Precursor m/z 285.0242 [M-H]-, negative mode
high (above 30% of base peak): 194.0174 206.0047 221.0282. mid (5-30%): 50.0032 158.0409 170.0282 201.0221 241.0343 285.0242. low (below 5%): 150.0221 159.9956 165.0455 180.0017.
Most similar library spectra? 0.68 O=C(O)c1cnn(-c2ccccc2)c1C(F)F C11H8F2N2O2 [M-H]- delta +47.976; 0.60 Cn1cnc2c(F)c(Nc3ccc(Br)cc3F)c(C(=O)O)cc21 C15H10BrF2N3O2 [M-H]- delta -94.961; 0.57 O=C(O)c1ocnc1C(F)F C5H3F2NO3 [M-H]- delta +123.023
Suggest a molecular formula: C12H9ClF2N2O2
Any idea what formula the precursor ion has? C12H8ClF2N2O2-
Which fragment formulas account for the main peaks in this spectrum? 241.0343 C11H8ClF2N2-, 221.0282 C11H7ClFN2-, 201.0221 C11H6ClN2-
Q: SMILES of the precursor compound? Cc1nn(-c2cccc(Cl)c2)c(C(F)F)c1C(=O)O
Compound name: 1-(3-chlorophenyl)-5-(difluoromethyl)-3-methyl-1H-pyrazole-4-carboxylic acid
Instrument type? Orbitrap ID-X, MSn scans merged into one pseudo-MS2
Energy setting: stepped or merged NCE 15/20/40/60
